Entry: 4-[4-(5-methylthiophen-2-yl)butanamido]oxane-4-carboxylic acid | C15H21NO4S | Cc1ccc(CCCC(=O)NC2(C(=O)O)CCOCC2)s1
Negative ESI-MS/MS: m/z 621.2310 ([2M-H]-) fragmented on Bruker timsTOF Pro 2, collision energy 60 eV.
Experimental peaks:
tall, >30%: [144.066 [C6H10NO3-]]
medium, 5-30%: [310.113 [C15H20NO4S-], 266.123 [C14H20NO2S-], 154.087 [C8H12NO2-], 142.087 [C7H12NO2-], 112.076 [C6H10NO-]]
short, <5%: [111.027 [C6H7S-]]
CCS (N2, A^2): 245.9
